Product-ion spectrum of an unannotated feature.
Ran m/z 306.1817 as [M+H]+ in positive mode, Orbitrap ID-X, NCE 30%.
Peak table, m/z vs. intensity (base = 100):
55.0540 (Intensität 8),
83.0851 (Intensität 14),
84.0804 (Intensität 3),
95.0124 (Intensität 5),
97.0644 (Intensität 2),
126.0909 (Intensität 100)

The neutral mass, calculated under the [M+H]+ assumption, is 306.1817 - 1.0073 = 305.1744 Da.
Q: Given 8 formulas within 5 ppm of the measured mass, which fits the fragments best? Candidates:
C9H23N9OS -0.7 ppm, 96%
C16H23N3O3 +1.6 ppm, 100%
C11H24ClN7O +4.4 ppm, 100%
C10H24N7O2P +5.0 ppm, 100%
Fragment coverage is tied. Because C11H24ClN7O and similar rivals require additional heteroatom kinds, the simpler C16H23N3O3 is chosen (+1.6 ppm; RDBE 7).
With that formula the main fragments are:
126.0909 C7H12NO+, loss of C9H12N2O2
95.0124 C5H3O2+, loss of C11H21N3O
83.0851 C6H11+, loss of C10H13N3O3
55.0540 C4H7+, loss of C12H17N3O3
Pieces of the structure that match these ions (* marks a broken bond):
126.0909 *C(=O)N1CCC(C)CC1
95.0124 *C(=O)c1ccco1
83.0851 *CCC(C)CC*
It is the C16H23N3O3 compound drawn as CC1CCN(C(=O)N2CCN(C(=O)c3ccco3)CC2)CC1.
